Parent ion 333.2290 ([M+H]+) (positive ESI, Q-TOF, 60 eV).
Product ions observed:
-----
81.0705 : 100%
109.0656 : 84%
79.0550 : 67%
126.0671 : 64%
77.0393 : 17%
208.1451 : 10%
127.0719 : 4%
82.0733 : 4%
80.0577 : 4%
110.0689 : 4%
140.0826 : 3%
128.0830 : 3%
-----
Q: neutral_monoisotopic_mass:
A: 332.2212
Q: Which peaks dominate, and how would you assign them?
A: 208.1451 C11H18N3O+, 126.0671 C5H8N3O+, 109.0656 C7H9O+, 81.0705 C6H9+, 79.0550 C6H7+, 77.0393 C6H5+
Q: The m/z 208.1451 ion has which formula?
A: C11H18N3O+
Q: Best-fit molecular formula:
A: C18H28N4O2
Q: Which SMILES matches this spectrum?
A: Cn1nc(CC2CCCCC2NC(=O)C=C2CCCC2)n(C)c1=O
